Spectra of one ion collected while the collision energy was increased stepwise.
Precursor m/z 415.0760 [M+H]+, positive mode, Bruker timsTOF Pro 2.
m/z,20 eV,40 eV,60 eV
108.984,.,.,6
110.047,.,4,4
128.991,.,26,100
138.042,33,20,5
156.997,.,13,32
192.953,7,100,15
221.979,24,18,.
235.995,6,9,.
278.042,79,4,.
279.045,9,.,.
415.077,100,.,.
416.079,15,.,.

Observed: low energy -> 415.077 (C15H17ClFN6O3S+) base peak; high energy -> 128.991 (C6H3ClF+) base peak.
Identify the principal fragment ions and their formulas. 278.042 C11H14ClFNO2S+, 221.979 C7H6ClFNO2S+, 192.953 C6H3ClFO2S+, 138.042 C4H4N5O+, 128.991 C6H3ClF+. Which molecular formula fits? C15H16ClFN6O3S. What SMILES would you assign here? O=S(=O)(NC(CC(C)C)c1nc(-c2nnc[nH]2)no1)c1ccc(F)c(Cl)c1.
